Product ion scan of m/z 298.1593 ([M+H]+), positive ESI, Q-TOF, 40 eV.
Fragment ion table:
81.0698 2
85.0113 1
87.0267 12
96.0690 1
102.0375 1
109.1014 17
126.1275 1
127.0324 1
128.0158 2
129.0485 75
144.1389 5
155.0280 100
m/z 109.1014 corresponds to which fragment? C8H13+. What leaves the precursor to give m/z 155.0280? C8H17NO. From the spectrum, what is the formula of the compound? C14H23N3O2S. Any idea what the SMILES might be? Cc1nc(NC(=O)NCC2(CCO)CCCC2)sc1C.
